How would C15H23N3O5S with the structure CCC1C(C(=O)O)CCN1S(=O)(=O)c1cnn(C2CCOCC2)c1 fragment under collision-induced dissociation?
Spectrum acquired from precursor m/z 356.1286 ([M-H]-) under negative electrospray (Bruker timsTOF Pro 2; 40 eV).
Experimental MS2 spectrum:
93.0435,5 151.0880,100 203.0500,15 215.0537,15 228.0818,6 230.0606,6 285.1280,9 312.1394,8
